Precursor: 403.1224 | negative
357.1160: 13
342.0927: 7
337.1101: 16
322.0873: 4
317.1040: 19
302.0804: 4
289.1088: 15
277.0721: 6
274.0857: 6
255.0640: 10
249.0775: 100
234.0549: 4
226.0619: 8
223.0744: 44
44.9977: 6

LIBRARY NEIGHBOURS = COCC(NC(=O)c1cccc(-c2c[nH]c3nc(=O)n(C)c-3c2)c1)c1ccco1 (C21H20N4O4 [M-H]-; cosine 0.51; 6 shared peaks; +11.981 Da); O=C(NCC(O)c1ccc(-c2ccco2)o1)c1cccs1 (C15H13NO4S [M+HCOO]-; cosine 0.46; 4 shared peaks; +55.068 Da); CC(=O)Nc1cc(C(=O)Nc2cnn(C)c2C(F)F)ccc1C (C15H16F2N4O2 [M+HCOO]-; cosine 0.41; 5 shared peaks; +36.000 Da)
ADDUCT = [M+HCOO]-
FORMULA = C18H16F2N4O2
FRAGMENTS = 357.1160 C18H15F2N4O2-, 337.1101 C18H14FN4O2-, 317.1040 C18H13N4O2-, 289.1088 C17H13N4O-, 249.0775 C14H9N4O-
SMILES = Cn1c(=O)[nH]c2ncc(-c3cccc(C(=O)NC4(C(F)F)CC4)c3)cc21
INSTRUMENT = Orbitrap ID-X
COLLISION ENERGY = NCE 60
